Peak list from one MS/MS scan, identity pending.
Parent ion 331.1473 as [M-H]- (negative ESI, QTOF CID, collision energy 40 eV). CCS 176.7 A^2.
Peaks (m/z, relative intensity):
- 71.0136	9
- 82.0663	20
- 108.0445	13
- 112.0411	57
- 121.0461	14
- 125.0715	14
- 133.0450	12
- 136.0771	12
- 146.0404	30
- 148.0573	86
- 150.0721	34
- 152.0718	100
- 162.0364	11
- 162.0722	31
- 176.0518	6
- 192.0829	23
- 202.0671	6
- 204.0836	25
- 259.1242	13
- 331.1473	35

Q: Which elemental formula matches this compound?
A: C18H21FN2O3
Q: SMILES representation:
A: O=C(O)C1CCC(C(=O)N2CCc3ccc(F)cc3C2)N1C1CC1
